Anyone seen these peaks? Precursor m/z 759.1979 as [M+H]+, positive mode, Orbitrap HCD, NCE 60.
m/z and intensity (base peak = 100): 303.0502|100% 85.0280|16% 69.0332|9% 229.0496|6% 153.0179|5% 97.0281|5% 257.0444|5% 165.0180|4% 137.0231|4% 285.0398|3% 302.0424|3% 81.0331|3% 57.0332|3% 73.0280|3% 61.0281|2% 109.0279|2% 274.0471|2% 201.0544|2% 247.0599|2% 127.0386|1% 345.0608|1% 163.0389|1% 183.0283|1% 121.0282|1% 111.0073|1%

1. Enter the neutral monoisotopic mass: 758.1906
2. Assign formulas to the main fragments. 303.0502 C15H11O7+; 85.0280 C4H5O2+; 69.0332 C4H5O+
3. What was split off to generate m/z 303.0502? C17H28O14
4. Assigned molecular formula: C32H38O21
5. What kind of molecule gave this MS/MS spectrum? Flavonoid glycosides
6. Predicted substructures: phenol; alcohol; glycoside; benzene ring
7. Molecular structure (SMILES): O=c1c(OC2OC(CO)C(O)C(OC3OC(CO)C(O)C(O)C3OC3OCC(O)C(O)C3O)C2O)c(-c2ccc(O)c(O)c2)oc2cc(O)cc(O)c12
